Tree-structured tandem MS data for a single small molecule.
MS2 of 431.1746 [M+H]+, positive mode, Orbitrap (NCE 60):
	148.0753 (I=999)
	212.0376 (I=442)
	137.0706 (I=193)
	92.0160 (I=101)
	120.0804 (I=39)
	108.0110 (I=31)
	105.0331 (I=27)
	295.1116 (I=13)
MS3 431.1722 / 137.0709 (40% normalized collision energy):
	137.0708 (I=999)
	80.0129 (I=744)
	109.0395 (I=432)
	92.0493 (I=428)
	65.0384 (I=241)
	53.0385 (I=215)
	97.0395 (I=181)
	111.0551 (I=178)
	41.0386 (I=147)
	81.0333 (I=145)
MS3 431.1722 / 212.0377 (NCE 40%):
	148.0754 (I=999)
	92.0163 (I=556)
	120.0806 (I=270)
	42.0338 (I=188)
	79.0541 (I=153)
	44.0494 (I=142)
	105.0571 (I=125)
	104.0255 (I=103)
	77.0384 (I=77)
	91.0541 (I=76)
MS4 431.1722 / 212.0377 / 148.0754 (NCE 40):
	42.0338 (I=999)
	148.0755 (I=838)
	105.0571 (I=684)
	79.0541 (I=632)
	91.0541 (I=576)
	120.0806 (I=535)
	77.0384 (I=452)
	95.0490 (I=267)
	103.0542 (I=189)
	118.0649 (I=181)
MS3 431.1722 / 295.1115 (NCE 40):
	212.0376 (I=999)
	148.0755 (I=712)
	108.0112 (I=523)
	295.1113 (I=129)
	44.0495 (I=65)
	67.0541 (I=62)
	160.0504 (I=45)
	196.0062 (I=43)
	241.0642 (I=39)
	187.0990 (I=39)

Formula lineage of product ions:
C21H27N4O4S+, minus C14H18N2O3S gives C7H9N2O+
C21H27N4O4S+, minus C12H17N3O gives C9H10NO3S+, minus O2S gives C9H10NO+
C21H27N4O4S+, minus C7H8N2O gives C14H19N2O3S+
Formula: C21H26N4O4S
Smiles: N1(C(=O)c2ccc(S(=O)(=O)N(C)C)cc2)CCC(n2nc(C3CC3)ccc2=O)CC1
